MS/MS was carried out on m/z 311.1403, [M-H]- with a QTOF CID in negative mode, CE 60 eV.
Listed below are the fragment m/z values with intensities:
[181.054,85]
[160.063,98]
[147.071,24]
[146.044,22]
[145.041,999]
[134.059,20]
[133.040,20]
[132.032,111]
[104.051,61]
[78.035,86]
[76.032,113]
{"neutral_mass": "312.1474", "candidate_formulas": "C18H20N2O3 (+0.6 ppm), C16H22F2N2S (+1.3 ppm), C11H17FN8O2 (+5.5 ppm); 38 CHNOPSFCl formulas within 10 ppm", "formula": "C18H20N2O3", "fragments": "160.063 C9H8N2O-, 104.051 C7H6N-, 78.035 C5H4N-, 76.032 C6H4-", "smiles": "CCC(c1ccncc1)N(CC)C(=O)c1cccc(C(=O)O)c1", "name": "3-{ethyl[1-(pyridin-4-yl)propyl]carbamoyl}benzoic acid"}
